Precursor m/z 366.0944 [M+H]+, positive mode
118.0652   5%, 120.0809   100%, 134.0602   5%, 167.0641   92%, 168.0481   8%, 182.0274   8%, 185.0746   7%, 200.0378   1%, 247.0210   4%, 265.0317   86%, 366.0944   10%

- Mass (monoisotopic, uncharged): 365.0868
- Neutral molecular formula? C16H19N3O3S2
- Assign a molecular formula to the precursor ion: C16H20N3O3S2+
- Which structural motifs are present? amide; aniline nitrogen; sulfonamide; benzene ring; thiazole
- Annotation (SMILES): CCCc1nc(C)c(C(=O)NS(=O)(=O)N2CCc3ccccc32)s1
- Which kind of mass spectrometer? Orbitrap ID-X
- Energy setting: NCE 20
